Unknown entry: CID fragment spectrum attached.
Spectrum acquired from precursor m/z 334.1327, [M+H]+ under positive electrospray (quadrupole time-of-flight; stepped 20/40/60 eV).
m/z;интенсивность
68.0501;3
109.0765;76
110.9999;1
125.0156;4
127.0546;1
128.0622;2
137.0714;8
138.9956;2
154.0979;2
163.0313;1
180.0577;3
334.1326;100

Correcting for [M+H]+, the parent compound comes out at 334.1327 - 1.0073 = 333.1254 Da.
Of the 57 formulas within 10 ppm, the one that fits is C17H20ClN3O2 (+3.1 ppm, RDBE 9).
Interpretation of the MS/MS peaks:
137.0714 C7H9N2O+, loss of C10H12ClNO
125.0156 C7H6Cl+, loss of C10H15N3O2; chlorobenzyl
109.0765 C6H9N2+, loss of C11H12ClNO2
Substructures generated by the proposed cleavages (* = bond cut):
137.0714 *C(=O)Cc1c(C)n[nH]c1C
125.0156 *C(*)c1ccc(Cl)cc1
109.0765 *Cc1c(C)n[nH]c1C
This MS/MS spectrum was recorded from Cc1n[nH]c(C)c1CC(=O)N1CCC(O)C1c1ccc(Cl)cc1, which has the formula C17H20ClN3O2.
